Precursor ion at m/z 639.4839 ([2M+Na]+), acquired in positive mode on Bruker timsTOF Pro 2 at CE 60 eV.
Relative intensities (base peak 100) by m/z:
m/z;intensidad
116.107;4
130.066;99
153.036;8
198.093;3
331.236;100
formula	C18H32N2O2
precursor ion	C36H64N4NaO4+
fragments	331.236 C18H32N2NaO2+; 116.107 C6H14NO+
rdbe	4
smiles	O=C(NCCC1CC(O)C1)NC1CCC2(CCCCC2)CC1
